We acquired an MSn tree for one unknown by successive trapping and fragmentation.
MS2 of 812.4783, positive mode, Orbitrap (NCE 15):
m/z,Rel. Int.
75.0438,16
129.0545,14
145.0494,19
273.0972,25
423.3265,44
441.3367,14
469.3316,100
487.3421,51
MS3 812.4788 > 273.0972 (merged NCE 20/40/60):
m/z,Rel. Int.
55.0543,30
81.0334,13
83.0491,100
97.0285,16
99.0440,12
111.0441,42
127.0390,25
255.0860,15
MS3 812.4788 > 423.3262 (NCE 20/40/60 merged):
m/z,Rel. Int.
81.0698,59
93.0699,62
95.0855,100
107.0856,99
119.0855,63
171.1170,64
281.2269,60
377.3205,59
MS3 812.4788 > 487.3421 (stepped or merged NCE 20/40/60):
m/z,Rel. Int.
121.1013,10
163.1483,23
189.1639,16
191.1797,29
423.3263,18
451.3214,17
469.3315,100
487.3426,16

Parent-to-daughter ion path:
C42H70NO14+ -(C30H53NO7)-> C12H17O7+
C42H70NO14+ -(C13H27NO12)-> C29H43O2+
C42H70NO14+ -(C12H23NO9)-> C30H47O5+
How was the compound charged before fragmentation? [M+NH4]+. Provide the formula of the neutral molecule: C42H66O14. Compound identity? Quinovic acid glycoside 2. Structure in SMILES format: CC1CCC2(C(=O)O)CCC3(C(=O)O)C(=CCC4C5(C)CCC(OC6OC(C)C(O)C(OC7OC(CO)C(O)C(O)C7O)C6O)C(C)(C)C5CCC43C)C2C1C. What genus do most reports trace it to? Uncaria.
